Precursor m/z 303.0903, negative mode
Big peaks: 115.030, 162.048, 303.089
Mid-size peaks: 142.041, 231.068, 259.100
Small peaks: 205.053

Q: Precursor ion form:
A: [M-H]-
Q: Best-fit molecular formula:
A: C14H13FN4O3
Q: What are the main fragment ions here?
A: 259.100 C13H12FN4O-, 162.048 C8H5FN3-, 142.041 C8H4N3-
Q: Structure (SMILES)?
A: O=C(NC1CC(C(=O)O)C1)c1ccc(-n2cncn2)c(F)c1
Q: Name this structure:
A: (1s,3s)-3-[3-fluoro-4-(1H-1,2,4-triazol-1-yl)benzamido]cyclobutane-1-carboxylic acid
Q: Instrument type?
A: Bruker timsTOF Pro 2
Q: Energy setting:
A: stepped 20/40/60 eV
Q: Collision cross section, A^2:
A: 179.2
